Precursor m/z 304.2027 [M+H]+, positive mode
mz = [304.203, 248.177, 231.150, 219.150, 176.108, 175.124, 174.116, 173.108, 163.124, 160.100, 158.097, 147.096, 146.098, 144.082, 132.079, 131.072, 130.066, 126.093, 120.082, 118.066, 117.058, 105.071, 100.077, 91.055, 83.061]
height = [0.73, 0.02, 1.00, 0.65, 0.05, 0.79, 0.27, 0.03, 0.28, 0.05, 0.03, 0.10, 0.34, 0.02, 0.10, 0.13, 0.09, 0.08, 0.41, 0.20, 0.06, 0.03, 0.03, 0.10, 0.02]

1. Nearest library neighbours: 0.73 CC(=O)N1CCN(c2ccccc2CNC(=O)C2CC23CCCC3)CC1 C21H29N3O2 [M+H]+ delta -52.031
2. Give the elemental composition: C17H25N3O2
3. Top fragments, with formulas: 231.150 C14H19N2O+; 219.150 C13H19N2O+; 175.124 C11H15N2+; 146.098 C10H12N+; 120.082 C8H10N+
4. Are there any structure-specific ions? 91.055 = benzyl/tropylium
5. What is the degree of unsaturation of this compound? 7
6. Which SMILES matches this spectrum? CCC(=O)NCc1ccccc1N1CCN(C(=O)CC)CC1
7. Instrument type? Bruker timsTOF Pro 2
8. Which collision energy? 20/40/60 eV combined
9. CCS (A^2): 174.0
